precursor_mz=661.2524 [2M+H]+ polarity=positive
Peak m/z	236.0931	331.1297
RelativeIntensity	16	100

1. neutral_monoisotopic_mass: 330.1216
2. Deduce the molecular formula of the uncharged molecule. C17H18N2O5
3. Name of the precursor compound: 1-{5-[(2-oxo-1,2-dihydropyridin-1-yl)methyl]furan-2-carbonyl}piperidine-3-carboxylic acid
4. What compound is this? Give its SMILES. O=C(O)C1CCCN(C(=O)c2ccc(Cn3ccccc3=O)o2)C1
5. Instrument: Bruker timsTOF Pro 2
6. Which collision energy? 20 eV
7. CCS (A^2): 235.9
